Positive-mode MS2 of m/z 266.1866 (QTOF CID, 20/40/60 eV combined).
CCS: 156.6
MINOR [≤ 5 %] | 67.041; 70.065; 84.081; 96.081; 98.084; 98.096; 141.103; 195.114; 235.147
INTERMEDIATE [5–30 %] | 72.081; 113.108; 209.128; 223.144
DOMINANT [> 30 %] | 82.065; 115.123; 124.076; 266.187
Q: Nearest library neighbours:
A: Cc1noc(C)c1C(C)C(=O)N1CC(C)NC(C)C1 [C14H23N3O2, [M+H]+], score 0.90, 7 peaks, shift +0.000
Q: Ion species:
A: [M+H]+
Q: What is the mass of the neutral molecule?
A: 265.1790
Q: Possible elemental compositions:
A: C14H23N3O2 (+1.1 ppm), C11H24FN3O3 (-3.2 ppm), C12H28NO3P (-5.1 ppm); 7 CHNOPSFCl formulas within 10 ppm
Q: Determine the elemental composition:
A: C14H23N3O2
Q: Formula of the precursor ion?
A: C14H24N3O2+
Q: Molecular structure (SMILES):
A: CN1CCN(C(=O)C(C)c2c(C)noc2C)C(C)C1
Q: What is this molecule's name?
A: 2-(3,5-dimethyl-1,2-oxazol-4-yl)-1-(2,4-dimethylpiperazin-1-yl)propan-1-one
